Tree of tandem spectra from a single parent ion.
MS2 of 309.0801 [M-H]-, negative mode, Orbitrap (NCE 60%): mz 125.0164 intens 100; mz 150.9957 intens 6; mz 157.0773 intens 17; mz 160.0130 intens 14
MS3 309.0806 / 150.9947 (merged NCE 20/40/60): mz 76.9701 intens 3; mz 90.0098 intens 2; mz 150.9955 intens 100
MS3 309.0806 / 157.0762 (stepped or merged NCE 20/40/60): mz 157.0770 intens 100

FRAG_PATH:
C18H14ClN2O-, minus C10H10N2 gives C8H4ClO-
C18H14ClN2O-, minus C8H5ClO gives C10H9N2-
{"formula": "C18H15ClN2O", "smiles": "Cc1ccc2c(NC(=O)Cc3ccc(Cl)cc3)cccc2n1"}
